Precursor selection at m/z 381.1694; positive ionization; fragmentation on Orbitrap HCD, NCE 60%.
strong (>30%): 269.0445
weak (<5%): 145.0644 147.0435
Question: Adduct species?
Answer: [M+H]+
Question: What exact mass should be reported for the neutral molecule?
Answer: 380.1624
Question: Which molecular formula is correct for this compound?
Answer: C23H24O5
Question: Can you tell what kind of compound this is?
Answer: Organoheterocyclic compounds > Benzopyrans
Question: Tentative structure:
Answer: CC(C)=CCc1c(O)c(CC=C(C)C)c2oc3c(O)cccc3c(=O)c2c1O
Question: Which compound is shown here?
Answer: 8-Desoxygartanin
